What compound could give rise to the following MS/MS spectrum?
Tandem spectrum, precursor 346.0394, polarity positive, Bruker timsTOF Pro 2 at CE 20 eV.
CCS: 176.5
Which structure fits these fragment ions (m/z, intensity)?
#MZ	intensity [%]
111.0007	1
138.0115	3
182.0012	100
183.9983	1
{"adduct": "[M+H]+", "formula": "C16H9ClFN3O3", "groups": "benzene ring; aryl fluoride; aryl chloride", "smiles": "O=c1oc2cc(Cl)ccc2n1Cc1nc(-c2ccc(F)cc2)no1", "name": "6-chloro-3-{[3-(4-fluorophenyl)-1,2,4-oxadiazol-5-yl]methyl}-2,3-dihydro-1,3-benzoxazol-2-one"}
